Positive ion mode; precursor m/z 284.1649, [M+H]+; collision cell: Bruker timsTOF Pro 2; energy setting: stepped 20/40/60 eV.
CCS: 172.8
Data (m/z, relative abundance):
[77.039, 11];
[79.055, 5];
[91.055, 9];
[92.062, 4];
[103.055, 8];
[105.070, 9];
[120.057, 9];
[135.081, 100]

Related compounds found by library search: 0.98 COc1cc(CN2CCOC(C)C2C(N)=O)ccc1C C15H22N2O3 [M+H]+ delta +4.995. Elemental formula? C18H21NO2. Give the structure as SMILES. c1(CNC2COc3ccccc3C2)ccc(C)c(OC)c1.
